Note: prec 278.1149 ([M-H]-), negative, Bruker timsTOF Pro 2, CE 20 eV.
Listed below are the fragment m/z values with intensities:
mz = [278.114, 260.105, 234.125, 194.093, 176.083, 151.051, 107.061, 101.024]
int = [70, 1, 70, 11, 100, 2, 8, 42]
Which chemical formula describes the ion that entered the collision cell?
C13H16N3O4-
Interpret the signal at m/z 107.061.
C6H7N2-
Molecular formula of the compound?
C13H17N3O4
Does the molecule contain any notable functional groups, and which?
carboxylic acid; amide; morpholine; pyrazole
Known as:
2-[4-(5-cyclopropyl-1H-pyrazole-3-carbonyl)morpholin-3-yl]acetic acid
Proposed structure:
O=C(O)CC1COCCN1C(=O)c1cc(C2CC2)[nH]n1
